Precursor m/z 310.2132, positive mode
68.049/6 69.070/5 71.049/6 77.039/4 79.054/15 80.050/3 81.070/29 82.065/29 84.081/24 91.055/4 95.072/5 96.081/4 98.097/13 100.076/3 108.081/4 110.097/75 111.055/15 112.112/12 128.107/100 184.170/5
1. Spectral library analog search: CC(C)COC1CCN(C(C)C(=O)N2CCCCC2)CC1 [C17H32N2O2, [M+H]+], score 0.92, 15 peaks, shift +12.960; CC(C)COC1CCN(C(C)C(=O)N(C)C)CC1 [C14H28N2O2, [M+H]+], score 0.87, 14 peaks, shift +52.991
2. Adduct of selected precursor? [M+H]+
3. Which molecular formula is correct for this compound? C16H27N3O3
4. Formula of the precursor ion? C16H28N3O3+
5. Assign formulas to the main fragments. 128.107 C7H14NO+; 110.097 C7H12N+; 84.081 C5H10N+; 82.065 C5H8N+; 81.070 C6H9+
6. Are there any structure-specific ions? 84.081 = tetrahydropyridinium (piperidine type)
7. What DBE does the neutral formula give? 5
8. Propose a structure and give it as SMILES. Cc1cc(NC(=O)C(C)N2CCC(OCC(C)C)CC2)no1
9. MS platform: Bruker timsTOF Pro 2
10. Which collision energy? 60 eV
11. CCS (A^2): 177.7
